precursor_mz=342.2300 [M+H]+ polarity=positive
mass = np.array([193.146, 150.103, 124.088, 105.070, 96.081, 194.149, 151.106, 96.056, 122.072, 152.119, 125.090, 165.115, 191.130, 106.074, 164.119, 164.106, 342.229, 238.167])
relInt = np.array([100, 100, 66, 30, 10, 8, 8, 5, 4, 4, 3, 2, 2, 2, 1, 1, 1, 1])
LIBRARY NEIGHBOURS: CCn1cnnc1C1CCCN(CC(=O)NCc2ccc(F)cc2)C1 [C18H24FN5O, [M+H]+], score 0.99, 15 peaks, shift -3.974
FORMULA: C19H27N5O
SMILES: CCn1cnnc1C1CCCN(CC(=O)NCc2ccc(C)cc2)C1
INSTRUMENT: Bruker timsTOF Pro 2
COLLISION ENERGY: 40 eV
